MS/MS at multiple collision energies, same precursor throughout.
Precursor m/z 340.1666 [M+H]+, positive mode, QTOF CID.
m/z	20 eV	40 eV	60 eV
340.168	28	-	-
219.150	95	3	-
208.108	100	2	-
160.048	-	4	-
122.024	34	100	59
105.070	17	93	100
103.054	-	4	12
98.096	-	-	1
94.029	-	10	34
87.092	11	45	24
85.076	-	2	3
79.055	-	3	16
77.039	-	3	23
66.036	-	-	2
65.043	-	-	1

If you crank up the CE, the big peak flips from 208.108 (C10H14N3O2+) to 105.070 (C8H9+).
What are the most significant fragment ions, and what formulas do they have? 219.150 C13H19N2O+, 208.108 C10H14N3O2+, 122.024 C6H4NO2+, 105.070 C8H9+, 103.054 C8H7+, 94.029 C5H4NO+, 87.092 C4H11N2+, 79.055 C6H7+. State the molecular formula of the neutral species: C19H21N3O3. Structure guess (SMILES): Cc1cccc(CC(=O)N2CCN(C(=O)c3ccc(=O)[nH]c3)CC2)c1.
